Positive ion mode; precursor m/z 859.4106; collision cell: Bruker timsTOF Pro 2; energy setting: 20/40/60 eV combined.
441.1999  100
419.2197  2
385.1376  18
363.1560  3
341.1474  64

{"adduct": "[2M+Na]+", "formula": "C22H30N2O6", "precursor_ion": "C44H60N4NaO12+", "smiles": "CC(C)(C)OC(=O)N1CC(OCC(=O)N2CCCC2c2cccc3c2OCCO3)C1"}
